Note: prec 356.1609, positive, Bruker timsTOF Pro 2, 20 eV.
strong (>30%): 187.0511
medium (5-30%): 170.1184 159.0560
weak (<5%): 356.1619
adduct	[M+H]+
formula	C19H21N3O4
smiles	O=C(Cn1ncc2ccccc2c1=O)N1C(C(=O)O)CC2CCCCC21
